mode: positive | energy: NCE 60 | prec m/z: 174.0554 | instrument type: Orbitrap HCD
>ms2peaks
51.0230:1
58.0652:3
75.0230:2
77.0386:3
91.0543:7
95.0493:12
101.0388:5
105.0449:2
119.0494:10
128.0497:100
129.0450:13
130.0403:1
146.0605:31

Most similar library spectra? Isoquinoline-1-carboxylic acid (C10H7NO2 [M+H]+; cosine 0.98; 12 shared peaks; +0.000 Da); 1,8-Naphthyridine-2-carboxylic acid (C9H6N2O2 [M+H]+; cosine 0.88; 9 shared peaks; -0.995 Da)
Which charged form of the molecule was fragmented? [M+H]+
Possible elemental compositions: C10H7NO2 (+2.6 ppm), C5H10F3NS (-2.8 ppm), C7H8FNO3 (-4.0 ppm)
Give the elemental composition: C10H7NO2
Annotated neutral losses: CO (carbon monoxide) to 146.0605, CH2O2 (formic acid (or H2O + CO)) to 128.0497
In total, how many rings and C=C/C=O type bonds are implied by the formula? 8
Assigned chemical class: Quinolines and derivatives / Quinoline carboxylic acids
Which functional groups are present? carboxylic acid, benzene ring, pyridine
Proposed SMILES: O=C(O)c1ccc2ccccc2n1
Name: Quinoline-2-carboxylic acid
